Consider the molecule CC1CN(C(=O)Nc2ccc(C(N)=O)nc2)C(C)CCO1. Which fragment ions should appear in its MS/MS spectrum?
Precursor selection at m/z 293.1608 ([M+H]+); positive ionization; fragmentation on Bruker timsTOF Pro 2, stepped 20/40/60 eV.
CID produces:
293.1615 : 34; 276.1348 : 100; 248.1399 : 11; 204.0776 : 4; 176.0827 : 9; 164.0460 : 30; 156.1029 : 12; 147.0196 : 26; 137.0351 : 2; 130.1233 : 11; 119.0248 : 35; 114.0555 : 5; 112.1134 : 2; 109.0403 : 2; 102.0556 : 23; 91.0296 : 4; 84.0452 : 17
